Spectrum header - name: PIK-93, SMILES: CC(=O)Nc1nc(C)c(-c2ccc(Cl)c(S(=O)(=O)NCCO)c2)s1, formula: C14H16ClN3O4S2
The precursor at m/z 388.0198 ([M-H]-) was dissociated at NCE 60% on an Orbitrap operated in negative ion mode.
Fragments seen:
83.0246 100
64.9698 22
239.0046 17
184.9732 10
230.0512 10
57.9752 10
63.9619 8
185.0174 8
75.9858 7
189.0486 7
162.0379 6
188.0409 6
161.0302 6
160.0222 6
65.0140 5
228.0357 5
